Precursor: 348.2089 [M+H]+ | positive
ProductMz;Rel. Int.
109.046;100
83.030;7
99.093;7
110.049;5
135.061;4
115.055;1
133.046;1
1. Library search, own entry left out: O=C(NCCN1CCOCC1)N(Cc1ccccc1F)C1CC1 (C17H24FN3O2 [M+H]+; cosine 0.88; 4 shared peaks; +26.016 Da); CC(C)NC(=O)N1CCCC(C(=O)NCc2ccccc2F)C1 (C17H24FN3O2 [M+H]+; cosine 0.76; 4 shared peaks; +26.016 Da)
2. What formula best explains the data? C19H26FN3O2
3. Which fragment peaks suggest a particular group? 109.046 = fluorobenzyl
4. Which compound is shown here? N-[cyclopentyl(4-fluorophenyl)methyl]-2-(4-methyl-3-oxopiperazin-1-yl)acetamide
5. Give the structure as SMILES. CN1CCN(CC(=O)NC(c2ccc(F)cc2)C2CCCC2)CC1=O
6. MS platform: Bruker timsTOF Pro 2
7. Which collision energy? 60 eV
8. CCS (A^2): 193.4
